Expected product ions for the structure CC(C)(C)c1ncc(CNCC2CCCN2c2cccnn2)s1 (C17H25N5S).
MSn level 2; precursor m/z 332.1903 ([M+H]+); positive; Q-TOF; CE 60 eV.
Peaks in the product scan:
77.039	23
91.055	20
93.071	17
96.081	29
97.011	16
106.066	17
120.056	53
120.081	54
134.071	21
137.042	100
139.045	32
162.103	82
CCS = 180.0
